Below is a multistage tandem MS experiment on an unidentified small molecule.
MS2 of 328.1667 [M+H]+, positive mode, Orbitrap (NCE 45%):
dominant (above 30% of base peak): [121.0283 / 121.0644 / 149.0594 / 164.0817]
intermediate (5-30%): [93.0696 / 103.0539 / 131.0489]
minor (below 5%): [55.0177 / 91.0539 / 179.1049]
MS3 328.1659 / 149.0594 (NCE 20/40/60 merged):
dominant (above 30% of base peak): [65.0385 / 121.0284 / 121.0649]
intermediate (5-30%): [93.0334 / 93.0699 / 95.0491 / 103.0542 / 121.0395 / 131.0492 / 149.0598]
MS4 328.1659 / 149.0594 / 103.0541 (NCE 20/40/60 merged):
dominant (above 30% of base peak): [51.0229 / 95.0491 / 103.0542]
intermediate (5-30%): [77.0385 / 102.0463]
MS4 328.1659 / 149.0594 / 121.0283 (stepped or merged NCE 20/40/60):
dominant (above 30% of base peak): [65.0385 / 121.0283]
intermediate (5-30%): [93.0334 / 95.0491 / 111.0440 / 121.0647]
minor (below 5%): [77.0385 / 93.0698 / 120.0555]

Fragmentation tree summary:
C18H22N3O3+, minus C9H13N3O gives C9H9O2+, minus CH2O2 gives C8H7+
C18H22N3O3+, minus C9H13N3O gives C9H9O2+, minus C2H4 gives C7H5O2+
Neutral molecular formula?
C18H21N3O3
Molecular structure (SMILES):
CCOc1ccccc1C(=O)N1CCN(C)c2nc(OC)ccc21
